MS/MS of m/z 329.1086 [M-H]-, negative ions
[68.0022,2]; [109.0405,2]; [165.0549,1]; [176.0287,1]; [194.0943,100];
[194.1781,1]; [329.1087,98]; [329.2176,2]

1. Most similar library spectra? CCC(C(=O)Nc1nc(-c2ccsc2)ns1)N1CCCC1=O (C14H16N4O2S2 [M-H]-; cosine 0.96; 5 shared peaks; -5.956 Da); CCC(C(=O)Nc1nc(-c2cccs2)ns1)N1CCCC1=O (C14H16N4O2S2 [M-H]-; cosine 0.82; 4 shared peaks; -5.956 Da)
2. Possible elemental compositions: C24H14N2 (+0.5 ppm), C16H24ClO3P (+2.2 ppm), C16H18N4O2S (+2.5 ppm), C10H21Cl2FN6O (+6.3 ppm), C12H20F2O8 (+9.9 ppm); 69 CHNOPSFCl formulas within 10 ppm
3. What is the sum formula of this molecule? C16H18N4O2S
4. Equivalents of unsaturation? 10
5. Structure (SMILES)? CCC(C(=O)Nc1nc(-c2ccccc2)ns1)N1CCCC1=O
6. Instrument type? Bruker timsTOF Pro 2
7. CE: 20/40/60 eV combined
8. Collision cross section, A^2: 183.4
